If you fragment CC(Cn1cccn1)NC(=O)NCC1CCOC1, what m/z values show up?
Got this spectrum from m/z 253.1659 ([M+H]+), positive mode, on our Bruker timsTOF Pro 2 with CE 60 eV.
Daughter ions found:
x: 81.0450 h: 100 label: C4H5N2+, x: 69.0448 h: 19 label: C3H5N2+, x: 109.0764 h: 17 label: C6H9N2+, x: 113.0725 h: 13 label: C5H9N2O+, x: 84.0447 h: 12 label: C4H6NO+, x: 101.0715 h: 11 label: C4H9N2O+, x: 83.0491 h: 10 label: C5H7O+, x: 80.0489 h: 7 label: C5H6N+, x: 82.0665 h: 6 label: C5H8N+, x: 86.0597 h: 3 label: C4H8NO+, x: 185.1287 h: 3 label: C9H17N2O2+, x: 152.0835 h: 3 label: C7H10N3O+
CCS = 156.5
